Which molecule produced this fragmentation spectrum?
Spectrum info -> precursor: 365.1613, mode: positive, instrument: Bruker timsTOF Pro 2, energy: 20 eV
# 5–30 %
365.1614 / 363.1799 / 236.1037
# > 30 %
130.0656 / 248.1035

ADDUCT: [M+H]+
PRECURSOR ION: C20H21N4O3+
FORMULA: C20H20N4O3
RDBE: 13
SMILES: CCN(Cc1ccc2[nH]ccc2c1)C(=O)Nc1ccc2c(c1)NC(=O)CO2
